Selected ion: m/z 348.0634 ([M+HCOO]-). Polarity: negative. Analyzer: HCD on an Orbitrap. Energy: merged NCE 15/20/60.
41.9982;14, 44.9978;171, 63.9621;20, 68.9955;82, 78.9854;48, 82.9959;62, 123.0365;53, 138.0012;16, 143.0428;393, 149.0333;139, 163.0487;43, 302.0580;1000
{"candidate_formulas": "C12H12F3N3OS (-0.4 ppm), C14H10FN3O4 (-1.1 ppm), C8H11FN7O3P (+2.3 ppm), C9H13F4N3O2S (-4.2 ppm), C14H13ClF3NO (+4.7 ppm); 27 CHNOPSFCl formulas within 5 ppm", "formula": "C12H12F3N3OS", "fragments": "302.0580 C12H11F3N3OS-, 149.0333 C5H4F3N2-, 143.0428 C6H5F2N2-, 82.9959 C4H3S-, 68.9955 CF3-", "smiles": "Cc1cc(C(F)(F)F)nn1CC(=O)NCc1cccs1", "name": "2-[5-methyl-3-(trifluoromethyl)-1H-pyrazol-1-yl]-N-(2-thienylmethyl)acetamide"}
